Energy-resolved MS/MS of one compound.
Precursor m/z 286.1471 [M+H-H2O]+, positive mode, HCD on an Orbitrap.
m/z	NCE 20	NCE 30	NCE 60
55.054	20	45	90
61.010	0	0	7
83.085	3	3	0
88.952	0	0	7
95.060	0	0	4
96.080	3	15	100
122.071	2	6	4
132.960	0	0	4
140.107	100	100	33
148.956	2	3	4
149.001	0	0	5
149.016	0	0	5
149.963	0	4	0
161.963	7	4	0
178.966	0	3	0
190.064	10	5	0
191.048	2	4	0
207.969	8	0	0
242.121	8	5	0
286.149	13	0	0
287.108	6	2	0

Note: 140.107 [C8H14NO+] is the top peak at low CE, replaced by 96.080 [C6H10N+] once the energy is high.
{"fragments": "140.107 C8H14NO+; 96.080 C6H10N+; 55.054 C4H7+", "formula": "C14H25NO4S", "smiles": "OC(=O)CCC1CCCN(S(=O)(=O)CCC2CCC2)C1"}
